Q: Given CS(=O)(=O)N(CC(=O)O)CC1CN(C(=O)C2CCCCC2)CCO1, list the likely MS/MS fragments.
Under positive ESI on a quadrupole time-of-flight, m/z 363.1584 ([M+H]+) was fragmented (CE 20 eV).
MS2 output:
+++ [> 30 %]: 253.0861	363.1592
++ [5–30 %]: 83.0858	255.0841
+ [≤ 5 %]: 111.0813	207.0793
Collision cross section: 179.5
